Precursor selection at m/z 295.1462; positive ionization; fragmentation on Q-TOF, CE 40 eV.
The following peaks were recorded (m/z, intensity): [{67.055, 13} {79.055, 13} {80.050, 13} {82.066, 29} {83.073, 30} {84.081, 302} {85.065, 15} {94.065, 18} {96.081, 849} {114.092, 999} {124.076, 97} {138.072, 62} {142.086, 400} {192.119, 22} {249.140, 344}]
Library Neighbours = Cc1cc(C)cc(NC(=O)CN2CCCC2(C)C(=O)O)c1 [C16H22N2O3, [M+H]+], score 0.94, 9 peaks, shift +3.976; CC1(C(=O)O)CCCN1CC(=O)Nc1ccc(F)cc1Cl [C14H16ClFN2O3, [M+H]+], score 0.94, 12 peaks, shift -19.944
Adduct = [M+H]+
Formula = C15H19FN2O3
Fragments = 142.086 C7H12NO2+, 114.092 C6H12NO+, 96.081 C6H10N+
Groups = carboxylic acid; amide; tertiary amine; benzene ring; pyrrolidine; aryl fluoride
Smiles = N(C(=O)CN1CCCC1(C)C(=O)O)c1ccc(C)cc1F
